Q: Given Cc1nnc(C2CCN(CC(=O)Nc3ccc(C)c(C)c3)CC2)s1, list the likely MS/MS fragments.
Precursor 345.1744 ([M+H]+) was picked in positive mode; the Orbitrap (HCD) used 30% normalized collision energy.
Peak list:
m/z,rel_int,annotation
196.090,100,C9H14N3S+
96.081,17,C6H10N+
91.054,13,C7H7+
345.174,12,C18H25N4OS+
153.048,3,C7H9N2S+
